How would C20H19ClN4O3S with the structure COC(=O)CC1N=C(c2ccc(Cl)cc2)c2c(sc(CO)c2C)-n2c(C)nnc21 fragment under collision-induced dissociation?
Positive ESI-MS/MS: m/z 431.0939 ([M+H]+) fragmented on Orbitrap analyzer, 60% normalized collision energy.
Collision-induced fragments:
ABUNDANT (over 30%): [341.0623 [C17H14ClN4S+] 357.0574 [C17H14ClN4OS+] 358.0647]
LESS ABUNDANT (5 to 30%): [234.0699 [C11H12N3OS+] 296.0828 305.0516 325.0862 329.0617 [C16H14ClN4S+]]
